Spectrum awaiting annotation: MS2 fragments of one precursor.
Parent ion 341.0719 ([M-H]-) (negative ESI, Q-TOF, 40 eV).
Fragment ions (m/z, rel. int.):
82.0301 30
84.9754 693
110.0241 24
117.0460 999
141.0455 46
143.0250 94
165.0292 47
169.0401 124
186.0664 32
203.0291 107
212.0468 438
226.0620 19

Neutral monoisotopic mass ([M-H]-): 341.0719 + 1.0073 = 342.0792 Da
A 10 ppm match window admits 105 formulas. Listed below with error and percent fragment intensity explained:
C16H14N4O3S +1.5 ppm, 100%
C13H15FN4O4S -1.8 ppm, 100%
C15H16ClFN2O4 +2.7 ppm, 100%
C14H19N2O4PS -3.3 ppm, 100%
Parsimony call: C16H14N4O3S (+1.5 ppm, RDBE 12) beats C13H15FN4O4S, which covers the fragments equally but needs more heteroatom kinds.
Fragment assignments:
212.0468 C11H6N3O2-, loss of C5H7NOS
203.0291 C10H7N2OS-, loss of C6H6N2O2
165.0292 C7H5N2O3-, loss of C9H8N2S
143.0250 C8H3N2O-, loss of C8H10N2O2S
141.0455 C9H5N2-, loss of C7H8N2O3S
117.0460 C7H5N2-, loss of C9H8N2O3S
84.9754 C3HOS-, loss of C13H12N4O2
Explained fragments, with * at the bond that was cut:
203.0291 *SCC(*)C(=O)Nc1ccc(C#N)cc1
143.0250 *C(=O)Nc1ccc(C#N)cc1
117.0460 *Nc1ccc(C#N)cc1
Best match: Cc1cc(C(=O)N2CSCC2C(=O)Nc2ccc(C#N)cc2)on1 [C16H14N4O3S]
